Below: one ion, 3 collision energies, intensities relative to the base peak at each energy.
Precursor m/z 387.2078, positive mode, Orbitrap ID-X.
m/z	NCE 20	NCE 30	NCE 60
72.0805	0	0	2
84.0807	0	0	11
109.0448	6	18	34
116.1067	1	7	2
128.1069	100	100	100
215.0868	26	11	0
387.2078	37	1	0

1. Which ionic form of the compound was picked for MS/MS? [M+H]+
2. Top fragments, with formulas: 215.0868 C14H12FO+; 128.1069 C7H14NO+; 109.0448 C7H6F+; 84.0807 C5H10N+
3. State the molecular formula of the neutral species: C22H27FN2O3
4. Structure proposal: CC(C)(C(=O)NCc1ccc(OCc2cccc(F)c2)cc1)N1CCOCC1
